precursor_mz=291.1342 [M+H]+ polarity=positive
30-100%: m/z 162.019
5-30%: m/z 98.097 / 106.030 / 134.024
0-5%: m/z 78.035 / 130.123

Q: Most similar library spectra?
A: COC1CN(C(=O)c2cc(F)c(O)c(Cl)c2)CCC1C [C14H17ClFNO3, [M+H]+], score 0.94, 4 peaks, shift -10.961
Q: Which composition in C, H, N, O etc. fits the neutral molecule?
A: C15H18N2O4
Q: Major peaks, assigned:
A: 162.019 C8H4NO3+; 134.024 C7H4NO2+; 106.030 C6H4NO+; 98.097 C6H12N+; 78.035 C5H4N+
Q: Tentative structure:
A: COC1CCCN(C(=O)c2ccc3oc(=O)[nH]c3c2)CC1
Q: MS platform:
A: Bruker timsTOF Pro 2
Q: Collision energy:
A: 40 eV
Q: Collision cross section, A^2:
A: 168.0
